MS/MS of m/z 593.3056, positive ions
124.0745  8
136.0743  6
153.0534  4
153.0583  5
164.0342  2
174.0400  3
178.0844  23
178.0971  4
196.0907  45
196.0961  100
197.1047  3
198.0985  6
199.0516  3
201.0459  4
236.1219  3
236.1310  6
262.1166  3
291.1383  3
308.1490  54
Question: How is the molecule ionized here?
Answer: [2M+Na]+
Question: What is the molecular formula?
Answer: C14H23NO5
Question: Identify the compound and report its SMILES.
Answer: CCOC1CC1C(=O)N(CCC(=O)O)CC1CCCO1
Question: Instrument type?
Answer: Bruker timsTOF Pro 2
Question: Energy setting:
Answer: 60 eV
Question: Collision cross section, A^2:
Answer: 237.3
